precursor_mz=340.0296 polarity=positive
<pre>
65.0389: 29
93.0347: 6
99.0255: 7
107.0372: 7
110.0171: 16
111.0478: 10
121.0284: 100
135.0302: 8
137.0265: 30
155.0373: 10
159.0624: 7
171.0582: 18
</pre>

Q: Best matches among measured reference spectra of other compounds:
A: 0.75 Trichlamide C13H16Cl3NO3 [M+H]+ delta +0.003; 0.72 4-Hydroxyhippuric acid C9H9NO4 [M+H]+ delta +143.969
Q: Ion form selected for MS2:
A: [M+H]+
Q: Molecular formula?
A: C14H10FNO6S
Q: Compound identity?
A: 4-(1,3-dioxaindane-5-sulfonamido)-2-fluorobenzoic acid
Q: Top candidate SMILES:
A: O=C(O)c1ccc(NS(=O)(=O)c2ccc3c(c2)OCO3)cc1F
Q: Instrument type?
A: Bruker timsTOF Pro 2
Q: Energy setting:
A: 60 eV
Q: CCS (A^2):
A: 177.4
